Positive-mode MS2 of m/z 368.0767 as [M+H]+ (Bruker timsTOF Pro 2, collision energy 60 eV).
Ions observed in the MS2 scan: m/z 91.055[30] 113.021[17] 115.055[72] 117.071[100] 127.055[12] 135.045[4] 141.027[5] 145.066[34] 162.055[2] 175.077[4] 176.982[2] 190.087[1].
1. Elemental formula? C17H15F2NO4S
2. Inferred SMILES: O=S(=O)(c1cccc(F)c1F)N1CCCC1c1ccc2c(c1)OCO2
